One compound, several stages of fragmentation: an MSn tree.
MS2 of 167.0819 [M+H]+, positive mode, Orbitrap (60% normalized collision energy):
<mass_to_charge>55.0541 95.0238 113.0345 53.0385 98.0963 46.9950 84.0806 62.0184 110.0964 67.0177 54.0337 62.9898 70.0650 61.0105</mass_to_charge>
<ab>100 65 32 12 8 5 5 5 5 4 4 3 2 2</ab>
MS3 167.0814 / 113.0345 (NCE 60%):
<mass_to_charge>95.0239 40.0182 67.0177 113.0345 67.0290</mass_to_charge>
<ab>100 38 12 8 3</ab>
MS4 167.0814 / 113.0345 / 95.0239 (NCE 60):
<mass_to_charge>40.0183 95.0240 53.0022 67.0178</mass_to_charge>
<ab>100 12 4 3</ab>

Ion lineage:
C8H11N2O2+, minus C4H6 gives C4H5N2O2+, minus H2O gives C4H3N2O+
{"formula": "C8H10N2O2", "smiles": "n1(CC2CC2)nccc1C(=O)O"}
